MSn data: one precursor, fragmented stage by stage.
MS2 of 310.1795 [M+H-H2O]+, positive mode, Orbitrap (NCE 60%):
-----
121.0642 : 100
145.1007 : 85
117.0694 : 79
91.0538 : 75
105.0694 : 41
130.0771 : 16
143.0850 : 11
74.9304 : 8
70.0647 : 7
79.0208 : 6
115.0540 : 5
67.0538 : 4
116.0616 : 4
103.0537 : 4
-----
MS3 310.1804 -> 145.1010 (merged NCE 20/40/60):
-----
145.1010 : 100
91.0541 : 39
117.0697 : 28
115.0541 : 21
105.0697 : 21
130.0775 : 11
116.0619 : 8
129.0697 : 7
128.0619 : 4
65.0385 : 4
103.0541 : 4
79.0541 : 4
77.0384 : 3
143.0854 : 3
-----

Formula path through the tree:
C20H24NO2+ -(C9H11NO2)-> C11H13+
What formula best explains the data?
C20H25NO3
Structure, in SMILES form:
COc1cccc(CC(=O)NCC(C)(O)CCc2ccccc2)c1
